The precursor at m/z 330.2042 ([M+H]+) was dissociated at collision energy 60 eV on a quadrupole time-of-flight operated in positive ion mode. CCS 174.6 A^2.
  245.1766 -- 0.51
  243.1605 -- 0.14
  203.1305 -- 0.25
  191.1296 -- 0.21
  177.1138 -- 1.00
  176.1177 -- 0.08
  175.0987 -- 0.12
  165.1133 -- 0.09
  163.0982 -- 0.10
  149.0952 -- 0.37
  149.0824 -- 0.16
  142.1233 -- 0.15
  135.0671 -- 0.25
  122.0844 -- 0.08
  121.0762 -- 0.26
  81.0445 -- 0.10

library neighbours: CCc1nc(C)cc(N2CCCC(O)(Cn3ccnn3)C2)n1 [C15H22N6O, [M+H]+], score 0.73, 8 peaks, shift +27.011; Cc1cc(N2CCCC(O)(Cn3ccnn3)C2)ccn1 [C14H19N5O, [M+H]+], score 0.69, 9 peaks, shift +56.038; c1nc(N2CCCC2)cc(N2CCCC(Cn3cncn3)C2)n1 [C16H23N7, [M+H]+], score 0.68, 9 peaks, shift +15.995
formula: C16H23N7O
name: 1-[6-(pyrrolidin-1-yl)pyrimidin-4-yl]-3-[(1H-1,2,3-triazol-1-yl)methyl]piperidin-3-ol
smiles: OC1(Cn2ccnn2)CCCN(c2cc(N3CCCC3)ncn2)C1
